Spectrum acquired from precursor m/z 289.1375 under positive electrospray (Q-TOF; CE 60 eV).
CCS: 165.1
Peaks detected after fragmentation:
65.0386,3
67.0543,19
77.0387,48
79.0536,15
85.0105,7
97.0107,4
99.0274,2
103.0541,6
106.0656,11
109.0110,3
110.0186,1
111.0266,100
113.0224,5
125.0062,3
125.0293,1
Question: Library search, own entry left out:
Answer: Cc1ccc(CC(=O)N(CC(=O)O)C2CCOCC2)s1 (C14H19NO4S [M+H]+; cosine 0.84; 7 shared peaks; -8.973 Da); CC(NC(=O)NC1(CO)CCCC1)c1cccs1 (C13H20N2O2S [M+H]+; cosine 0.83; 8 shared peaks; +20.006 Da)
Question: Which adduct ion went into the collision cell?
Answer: [M+H]+
Question: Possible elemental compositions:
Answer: C12H23ClF2O3 (-0.5 ppm), C13H21FN2O2S (-1.9 ppm), C16H20N2OS (+2.0 ppm), C11H15F3N6 (-2.8 ppm), C8H19ClF2N6O (+8.8 ppm); 30 CHNOPSFCl formulas within 10 ppm
Question: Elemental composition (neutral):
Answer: C16H20N2OS
Question: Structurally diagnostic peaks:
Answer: 77.0387 = phenyl
Question: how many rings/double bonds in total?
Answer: 8
Question: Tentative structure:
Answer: C(=O)(CC(N)c1ccccc1)N(C)CCc1cccs1
